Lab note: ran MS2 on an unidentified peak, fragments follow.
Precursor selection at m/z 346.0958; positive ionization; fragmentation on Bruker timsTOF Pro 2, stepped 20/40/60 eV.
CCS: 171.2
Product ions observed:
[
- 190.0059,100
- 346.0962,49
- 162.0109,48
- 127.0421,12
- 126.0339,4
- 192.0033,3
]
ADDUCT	[M+H]+
NEUTRAL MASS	345.0880
FRAGMENTS	190.0059 C10H5ClNO+, 162.0109 C9H5ClN+, 127.0421 C9H5N+, 126.0339 C9H4N+
FORMULA	C17H16ClN3O3
RDBE	11
GROUPS	amide, lactam, benzene ring, pyridine, piperidine, morpholine, aryl chloride
SMILES	O=C1COC2CCN(C(=O)c3cc(Cl)cc4cccnc34)CC2N1
